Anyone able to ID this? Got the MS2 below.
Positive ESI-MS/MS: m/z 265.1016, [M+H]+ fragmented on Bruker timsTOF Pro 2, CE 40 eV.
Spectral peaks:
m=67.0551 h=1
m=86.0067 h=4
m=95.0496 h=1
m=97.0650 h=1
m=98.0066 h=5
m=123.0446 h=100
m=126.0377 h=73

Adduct [M+H]+ -> M = 265.1016 - 1.0073 = 264.0943 Da
Taking C13H16N2O2S from the 25 candidates at 10 ppm (+4.1 ppm error, RDBE 7).
Annotated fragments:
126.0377 C6H8NS+, loss of C7H9NO2
123.0446 C7H7O2+, loss of C6H10N2S
86.0067 C3H4NS+, loss of C10H13NO2
Fragmentation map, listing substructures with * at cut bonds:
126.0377 *C(C)(C)c1nccs1
123.0446 *C(=O)c1c(C)coc1C
86.0067 *c1nccs1
The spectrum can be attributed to 2,4-dimethyl-N-[2-(1,3-thiazol-2-yl)propan-2-yl]furan-3-carboxamide, C13H16N2O2S, c1(C)occ(C)c1C(=O)NC(C)(C)c1nccs1.
